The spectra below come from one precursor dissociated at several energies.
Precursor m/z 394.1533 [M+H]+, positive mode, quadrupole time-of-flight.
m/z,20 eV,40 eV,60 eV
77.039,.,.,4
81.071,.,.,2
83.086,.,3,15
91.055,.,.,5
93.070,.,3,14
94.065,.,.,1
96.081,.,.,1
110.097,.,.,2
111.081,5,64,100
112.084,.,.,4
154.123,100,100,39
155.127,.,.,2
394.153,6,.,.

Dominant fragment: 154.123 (C9H16NO+) at low energy, 111.081 (C7H11O+) at high energy.
Q: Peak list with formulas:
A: 154.123 C9H16NO+; 111.081 C7H11O+; 93.070 C7H9+; 83.086 C6H11+
Q: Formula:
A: C19H24ClN3O4
Q: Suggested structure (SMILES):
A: COc1cc(-c2noc(CN3CCC4(CCCOC4)C3)n2)cc(Cl)c1OC
